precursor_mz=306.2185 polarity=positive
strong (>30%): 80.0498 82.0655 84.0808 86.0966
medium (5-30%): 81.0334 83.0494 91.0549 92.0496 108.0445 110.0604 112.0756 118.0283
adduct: [M+H]+
neutral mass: 305.2103
formula: C17H27N3O2
fragments: 86.0966 C5H12N+; 84.0808 C5H10N+; 82.0655 C5H8N+
diagnostic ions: 84.0808 = tetrahydropyridinium (piperidine type)
smiles: CN(C(=O)NCC(c1ccco1)N1CCCCC1)C1CCC1
instrument: Bruker timsTOF Pro 2
collision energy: 60 eV
ccs: 175.1
